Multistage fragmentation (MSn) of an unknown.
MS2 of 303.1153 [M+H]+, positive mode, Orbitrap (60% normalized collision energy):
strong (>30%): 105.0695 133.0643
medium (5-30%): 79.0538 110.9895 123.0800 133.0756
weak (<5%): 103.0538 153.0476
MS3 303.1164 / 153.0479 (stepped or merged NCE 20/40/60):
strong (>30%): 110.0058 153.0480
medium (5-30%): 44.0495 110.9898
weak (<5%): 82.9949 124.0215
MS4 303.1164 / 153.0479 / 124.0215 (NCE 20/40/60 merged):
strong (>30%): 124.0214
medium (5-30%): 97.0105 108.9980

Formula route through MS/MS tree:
C16H19N2O2S+, minus C9H10O2 gives C7H9N2S+, minus CH3N gives C6H6NS+
Which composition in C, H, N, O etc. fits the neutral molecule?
C16H18N2O2S
Deduced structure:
Cc1ccc(C(=O)NCCNC(=O)c2cccs2)cc1C
